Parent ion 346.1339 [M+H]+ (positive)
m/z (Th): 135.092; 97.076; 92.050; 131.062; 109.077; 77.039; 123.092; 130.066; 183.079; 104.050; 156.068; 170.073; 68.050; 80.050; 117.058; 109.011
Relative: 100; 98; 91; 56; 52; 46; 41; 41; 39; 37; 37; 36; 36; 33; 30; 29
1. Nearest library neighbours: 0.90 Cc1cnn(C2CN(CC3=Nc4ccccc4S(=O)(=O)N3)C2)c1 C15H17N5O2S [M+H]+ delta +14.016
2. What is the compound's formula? C16H19N5O2S
3. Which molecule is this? 3-{[3-(3,5-dimethyl-1H-pyrazol-1-yl)azetidin-1-yl]methyl}-2H-1lambda6,2,4-benzothiadiazine-1,1-dione
4. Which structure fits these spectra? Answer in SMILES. Cc1cc(C)n(C2CN(CC3=Nc4ccccc4S(=O)(=O)N3)C2)n1
5. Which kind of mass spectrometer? Bruker timsTOF Pro 2
6. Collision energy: 60 eV
7. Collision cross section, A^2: 175.6
